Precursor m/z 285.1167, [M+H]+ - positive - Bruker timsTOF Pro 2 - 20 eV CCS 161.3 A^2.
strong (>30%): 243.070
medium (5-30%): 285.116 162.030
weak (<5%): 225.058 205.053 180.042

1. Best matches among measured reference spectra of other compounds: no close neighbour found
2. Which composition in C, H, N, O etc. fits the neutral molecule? C12H14F2N4O2
3. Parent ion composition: C12H15F2N4O2+
4. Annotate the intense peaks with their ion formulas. 243.070 C9H9F2N4O2+, 225.058 C9H7F2N4O+, 162.030 C7H4N3O2+
5. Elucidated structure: CC(C)N(CC(F)F)C(=O)c1cccn2c(=O)[nH]nc12
